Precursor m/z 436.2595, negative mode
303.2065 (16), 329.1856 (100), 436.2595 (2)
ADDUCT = [M-H]-
CANDIDATE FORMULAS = C14H35F4N9S (-1.0 ppm), C26H35N3O3 (-2.4 ppm), C24H34F3N3O (+3.2 ppm), C22H31N9O (+3.7 ppm), C19H35N9OS (-4.0 ppm); 31 CHNOPSFCl formulas within 5 ppm
FORMULA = C26H35N3O3
FRAGMENTS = 329.1856 C19H25N2O3-; 303.2065 C18H27N2O2-
CLASS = Benzenoids > Benzene and substituted derivatives > N-phenylureas
GROUPS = carboxylic acid; aniline nitrogen; urea; benzene ring
SMILES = Cc1ccc(NC(=O)Nc2cc(C3CC3C(=O)O)ccc2N(CC(C)C)CC(C)C)cc1
NAME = IDO-IN-4
INSTRUMENT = Orbitrap ID-X
COLLISION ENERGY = 20% (normalized)
